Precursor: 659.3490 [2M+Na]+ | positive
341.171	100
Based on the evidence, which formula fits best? C15H22N6O2. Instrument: Bruker timsTOF Pro 2. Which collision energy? 20 eV. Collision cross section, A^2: 262.7.
